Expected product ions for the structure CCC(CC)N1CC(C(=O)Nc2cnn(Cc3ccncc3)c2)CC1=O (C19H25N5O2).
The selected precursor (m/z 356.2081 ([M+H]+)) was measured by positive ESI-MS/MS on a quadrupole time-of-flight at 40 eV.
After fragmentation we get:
MODERATE, 5–30 %: [80.0499 [C5H6N+]; 92.0501 [C6H6N+]; 100.1127 [C6H14N+]; 150.0674 [C7H8N3O+]; 178.0620 [C8H8N3O2+]; 269.1044 [C14H13N4O2+]]
MAJOR, > 30 %: [158.0725 [C9H8N3+]; 175.0990 [C9H11N4+]; 229.1088 [C12H13N4O+]; 257.1042 [C13H13N4O2+]; 286.1305 [C14H16N5O2+]]
CCS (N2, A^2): 179.9
